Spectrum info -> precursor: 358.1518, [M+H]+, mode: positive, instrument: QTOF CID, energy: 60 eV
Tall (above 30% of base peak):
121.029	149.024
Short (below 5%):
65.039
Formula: C17H19N5O4
Smiles: c1nnc(CNC(=O)C2CCCN2C(=O)c2ccc3c(c2)OCO3)n1C
